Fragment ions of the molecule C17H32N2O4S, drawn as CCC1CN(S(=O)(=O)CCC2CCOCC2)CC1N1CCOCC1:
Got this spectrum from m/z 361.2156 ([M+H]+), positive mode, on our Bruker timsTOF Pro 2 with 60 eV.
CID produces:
70.0660 ... 19 | 88.0765 ... 38 |
95.0862 ... 34 | 98.0970 ... 44 |
100.0763 ... 100 | 126.0919 ... 24 |
140.1076 ... 32 | 142.1234 ... 51
